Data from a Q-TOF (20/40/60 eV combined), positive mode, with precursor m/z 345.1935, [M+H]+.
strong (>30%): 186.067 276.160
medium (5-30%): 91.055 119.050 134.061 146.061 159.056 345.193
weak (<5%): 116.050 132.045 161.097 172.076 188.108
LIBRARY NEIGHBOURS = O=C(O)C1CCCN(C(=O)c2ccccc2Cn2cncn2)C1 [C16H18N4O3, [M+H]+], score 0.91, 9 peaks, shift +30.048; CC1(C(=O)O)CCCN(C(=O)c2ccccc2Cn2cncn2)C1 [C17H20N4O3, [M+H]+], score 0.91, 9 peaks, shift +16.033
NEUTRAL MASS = 344.1848
FORMULA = C18H24N4O3
SMILES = COCC1CN(C(=O)c2ccccc2Cn2cncn2)CC(C)(C)O1
NAME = 6-(methoxymethyl)-2,2-dimethyl-4-{2-[(1H-1,2,4-triazol-1-yl)methyl]benzoyl}morpholine
